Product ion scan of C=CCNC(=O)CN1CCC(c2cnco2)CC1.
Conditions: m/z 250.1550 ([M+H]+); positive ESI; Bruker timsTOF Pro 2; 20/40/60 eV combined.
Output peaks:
- 250.1557 (202);
- 165.1031 (1000);
- 122.0606 (57);
- 95.0497 (24);
- 94.0293 (32);
- 82.0297 (36);
- 70.0662 (31);
- 67.0553 (21)
